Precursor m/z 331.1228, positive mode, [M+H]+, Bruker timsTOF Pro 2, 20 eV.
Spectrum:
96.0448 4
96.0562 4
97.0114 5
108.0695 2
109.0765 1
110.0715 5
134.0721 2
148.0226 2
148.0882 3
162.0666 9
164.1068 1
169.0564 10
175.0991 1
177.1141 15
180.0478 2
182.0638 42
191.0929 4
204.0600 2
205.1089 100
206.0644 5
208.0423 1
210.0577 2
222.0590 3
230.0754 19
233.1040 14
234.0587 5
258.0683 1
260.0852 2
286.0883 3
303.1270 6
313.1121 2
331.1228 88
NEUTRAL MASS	330.1150
FORMULA	C16H18N4O2S
SMILES	Cn1cc(-c2cc(CN3CCOC(c4ccsc4)C3)on2)cn1
NAME	4-{[3-(1-methyl-1H-pyrazol-4-yl)-1,2-oxazol-5-yl]methyl}-2-(thiophen-3-yl)morpholine
